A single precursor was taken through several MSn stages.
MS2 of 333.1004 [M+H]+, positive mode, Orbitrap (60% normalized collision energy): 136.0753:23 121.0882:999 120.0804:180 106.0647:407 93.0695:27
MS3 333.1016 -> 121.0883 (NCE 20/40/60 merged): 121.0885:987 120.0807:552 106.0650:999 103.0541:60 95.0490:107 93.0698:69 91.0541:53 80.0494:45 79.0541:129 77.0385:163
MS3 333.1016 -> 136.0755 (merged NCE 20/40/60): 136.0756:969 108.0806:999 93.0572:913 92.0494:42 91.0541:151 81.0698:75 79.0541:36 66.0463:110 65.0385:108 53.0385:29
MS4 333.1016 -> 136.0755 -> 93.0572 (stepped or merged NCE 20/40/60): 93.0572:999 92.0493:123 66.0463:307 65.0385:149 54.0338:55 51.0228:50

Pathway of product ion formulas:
C15H17N4O3S+ -(C7H6N3O3S)-> C8H11N+
Q: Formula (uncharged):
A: C15H16N4O3S
Q: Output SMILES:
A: N(c1ccc(C)c(C)c1)S(=O)(=O)c1cc2c(=O)n(C)ncn2c1
Q: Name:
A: N-(3,4-DIMETHYLPHENYL)-2-METHYL-1-OXO-1H,2H-PYRROLO[1,2-D][1,2,4]TRIAZINE-7-SULFONAMIDE
